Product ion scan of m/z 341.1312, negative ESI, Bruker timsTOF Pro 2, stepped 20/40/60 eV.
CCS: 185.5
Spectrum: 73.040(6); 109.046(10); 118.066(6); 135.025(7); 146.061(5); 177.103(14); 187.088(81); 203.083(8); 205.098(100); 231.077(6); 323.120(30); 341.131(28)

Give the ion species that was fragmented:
[M-H]-
Monoisotopic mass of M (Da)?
342.1380
Annotated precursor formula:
C19H18FN2O3-
Base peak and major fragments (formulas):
323.120 C19H16FN2O2-; 231.077 C12H11N2O3-; 205.098 C11H13N2O2-; 203.083 C11H11N2O2-; 177.103 C10H13N2O-; 135.025 C8H4FO-; 109.046 C7H6F-; 73.040 C2H5N2O-
What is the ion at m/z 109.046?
C7H6F-
Which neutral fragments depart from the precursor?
H2O (water) to 323.120
Which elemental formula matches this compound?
C19H19FN2O3
IHD?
11
Anyone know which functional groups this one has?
amide; alcohol; benzene ring; aryl fluoride
Suggested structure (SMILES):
O=C(Cc1cccc(F)c1)NCC(=O)NC1c2ccccc2CC1O
